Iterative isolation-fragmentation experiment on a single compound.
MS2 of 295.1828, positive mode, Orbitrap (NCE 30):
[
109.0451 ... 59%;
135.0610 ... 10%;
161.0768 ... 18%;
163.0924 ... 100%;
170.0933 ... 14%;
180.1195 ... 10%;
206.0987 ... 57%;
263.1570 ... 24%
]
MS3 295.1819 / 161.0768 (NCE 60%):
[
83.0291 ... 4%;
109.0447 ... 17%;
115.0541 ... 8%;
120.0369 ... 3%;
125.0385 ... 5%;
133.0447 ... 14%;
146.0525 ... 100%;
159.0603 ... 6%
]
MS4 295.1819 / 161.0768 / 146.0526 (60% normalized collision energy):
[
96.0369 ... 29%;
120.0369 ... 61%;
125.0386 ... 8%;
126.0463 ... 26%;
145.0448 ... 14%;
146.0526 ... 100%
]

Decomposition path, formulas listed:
C16H24FN2O2+, minus C5H14N2O2 gives C11H10F+, minus CH3 gives C10H7F+
Give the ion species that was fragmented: [M+H]+
Neutral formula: C16H23FN2O2
Identify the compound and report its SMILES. COCC(C)NC(=O)N1CCC(Cc2ccc(F)cc2)C1
